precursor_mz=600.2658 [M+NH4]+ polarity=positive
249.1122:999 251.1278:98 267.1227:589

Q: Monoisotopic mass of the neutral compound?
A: 582.2312
Q: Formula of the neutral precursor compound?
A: C28H38O13
Q: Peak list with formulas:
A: 267.1227 C14H19O5+; 251.1278 C14H19O4+; 249.1122 C14H17O4+
Q: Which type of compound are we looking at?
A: Lignans, neolignans and related compounds > Lignan glycosides
Q: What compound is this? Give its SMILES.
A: C1(c2cc(OC)c(O)c(OC)c2)c2c(cc(OC)c(O)c2OC)CC(COC2OC(CO)C(O)C(O)C2O)C1CO
Q: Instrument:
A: Orbitrap ID-X
Q: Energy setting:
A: NCE 15%
